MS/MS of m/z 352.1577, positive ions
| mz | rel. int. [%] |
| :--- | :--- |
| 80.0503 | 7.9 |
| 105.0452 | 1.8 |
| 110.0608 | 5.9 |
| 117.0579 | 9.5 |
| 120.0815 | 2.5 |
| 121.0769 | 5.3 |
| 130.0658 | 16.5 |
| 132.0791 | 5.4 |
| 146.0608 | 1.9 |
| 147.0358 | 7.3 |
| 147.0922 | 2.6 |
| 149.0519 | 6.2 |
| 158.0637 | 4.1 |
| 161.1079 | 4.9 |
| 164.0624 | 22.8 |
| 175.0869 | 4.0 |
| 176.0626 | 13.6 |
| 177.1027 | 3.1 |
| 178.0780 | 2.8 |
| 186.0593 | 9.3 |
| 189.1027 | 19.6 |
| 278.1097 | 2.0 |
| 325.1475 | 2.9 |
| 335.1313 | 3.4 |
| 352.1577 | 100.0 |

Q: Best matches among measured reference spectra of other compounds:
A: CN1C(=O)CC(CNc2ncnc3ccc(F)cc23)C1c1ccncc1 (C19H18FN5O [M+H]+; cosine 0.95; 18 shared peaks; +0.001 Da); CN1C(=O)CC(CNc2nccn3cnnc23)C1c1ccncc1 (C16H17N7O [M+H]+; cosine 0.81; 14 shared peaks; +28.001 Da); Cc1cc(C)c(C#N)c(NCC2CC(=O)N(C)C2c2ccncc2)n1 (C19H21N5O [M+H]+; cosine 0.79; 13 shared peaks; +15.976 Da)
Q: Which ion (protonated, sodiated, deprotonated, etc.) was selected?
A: [M+H]+
Q: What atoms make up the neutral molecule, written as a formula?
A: C19H18FN5O
Q: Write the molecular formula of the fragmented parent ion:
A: C19H19FN5O+
Q: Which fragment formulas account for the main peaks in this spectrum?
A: 189.1027 C11H13N2O+; 186.0593 C11H7FN2+; 176.0626 C9H7FN3+; 175.0869 C10H11N2O+; 164.0624 C8H7FN3+; 149.0519 C8H6FN2+; 147.0358 C8H4FN2+; 110.0608 C6H8NO+
Q: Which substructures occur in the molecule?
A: lactam; benzene ring; pyridine; pyrimidine; aryl fluoride
Q: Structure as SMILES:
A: c1cnccc1C1C(CNc2ncnc3cccc(F)c23)CC(=O)N1C
Q: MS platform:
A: Bruker timsTOF Pro 2
Q: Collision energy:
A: 20/40/60 eV combined
Q: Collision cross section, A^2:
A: 180.7
